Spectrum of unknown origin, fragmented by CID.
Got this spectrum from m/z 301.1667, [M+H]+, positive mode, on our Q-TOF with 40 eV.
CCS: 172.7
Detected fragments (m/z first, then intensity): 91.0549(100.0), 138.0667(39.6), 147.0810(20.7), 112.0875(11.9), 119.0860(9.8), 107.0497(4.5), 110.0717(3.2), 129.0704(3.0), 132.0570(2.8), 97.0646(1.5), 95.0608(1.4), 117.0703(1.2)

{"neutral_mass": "300.1586", "formula": "C16H20N4O2", "smiles": "Cc1cc(NC(=O)NC(C)C2COc3ccccc32)nn1C"}
